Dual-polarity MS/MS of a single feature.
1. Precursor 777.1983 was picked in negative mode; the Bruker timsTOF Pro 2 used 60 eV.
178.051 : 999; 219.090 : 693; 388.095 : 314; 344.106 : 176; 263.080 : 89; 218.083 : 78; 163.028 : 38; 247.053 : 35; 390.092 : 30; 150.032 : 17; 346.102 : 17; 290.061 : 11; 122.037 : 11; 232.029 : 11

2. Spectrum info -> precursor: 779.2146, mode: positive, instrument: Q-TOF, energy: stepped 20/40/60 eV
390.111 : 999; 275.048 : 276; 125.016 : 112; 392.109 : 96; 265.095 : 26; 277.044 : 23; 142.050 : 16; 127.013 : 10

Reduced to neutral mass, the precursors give 389.1028 from 777.1983 as [2M-H]-, 389.1037 from 779.2146 as [2M+H]+.
Formula: C20H20ClNO5
Fragments: from the [2M-H]- precursor, 388.095 C20H19ClNO5-, 344.106 C19H19ClNO3-, 247.053 C14H12ClO2-, 218.083 C12H12NO3-, 178.051 C9H8NO3-
Smiles: COc1cc(C(=O)N2CCC(C(=O)O)C2)ccc1OCc1ccc(Cl)cc1
